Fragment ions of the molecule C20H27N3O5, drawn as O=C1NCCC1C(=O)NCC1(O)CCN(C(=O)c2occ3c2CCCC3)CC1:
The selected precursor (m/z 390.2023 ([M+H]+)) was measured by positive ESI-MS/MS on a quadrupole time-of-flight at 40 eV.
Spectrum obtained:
# Big peaks, > 30 %
149.0604
# Mid-size peaks, 5–30 %
84.0818, 96.0813, 195.1132
# Small peaks, ≤ 5 %
112.0399, 139.0870, 140.0715
